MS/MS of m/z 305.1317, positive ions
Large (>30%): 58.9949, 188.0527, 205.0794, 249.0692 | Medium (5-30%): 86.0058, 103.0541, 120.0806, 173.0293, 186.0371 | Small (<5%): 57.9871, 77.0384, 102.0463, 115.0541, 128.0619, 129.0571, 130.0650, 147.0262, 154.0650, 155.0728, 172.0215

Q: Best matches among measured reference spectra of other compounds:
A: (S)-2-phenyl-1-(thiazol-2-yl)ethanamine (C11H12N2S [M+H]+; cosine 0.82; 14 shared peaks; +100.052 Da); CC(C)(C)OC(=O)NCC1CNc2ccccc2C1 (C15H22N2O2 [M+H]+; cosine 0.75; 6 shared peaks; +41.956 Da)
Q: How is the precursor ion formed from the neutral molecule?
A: [M+H]+
Q: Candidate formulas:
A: C16H20N2O2S (-0.4 ppm), C15H22ClFO3 (+0.9 ppm), C9H20N8S2 (-2.7 ppm), C12H23ClF2O4 (-2.9 ppm), C9H23ClFN4O2P (+4.3 ppm); 23 CHNOPSFCl formulas within 5 ppm
Q: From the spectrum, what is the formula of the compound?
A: C16H20N2O2S
Q: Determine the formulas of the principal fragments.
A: 249.0692 C12H13N2O2S+, 205.0794 C11H13N2S+, 188.0527 C11H10NS+
Q: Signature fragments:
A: 77.0384 = phenyl
Q: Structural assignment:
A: O=C(NC(Cc1ccccc1)c1nccs1)OC(C)(C)C
Q: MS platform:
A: Orbitrap ID-X, MSn scans merged into one pseudo-MS2
Q: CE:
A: NCE 15/20/40/60 merged
